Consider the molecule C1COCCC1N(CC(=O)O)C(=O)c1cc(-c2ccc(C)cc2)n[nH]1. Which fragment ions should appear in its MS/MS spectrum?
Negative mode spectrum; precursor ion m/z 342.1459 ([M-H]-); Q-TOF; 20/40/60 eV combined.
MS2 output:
strong (>30%): 298.157 [C17H20N3O2-]
medium (5-30%): 342.147 [C18H20N3O4-] 157.077 [C10H9N2-] 214.099 [C12H12N3O-]
Ion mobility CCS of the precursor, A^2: 189.0
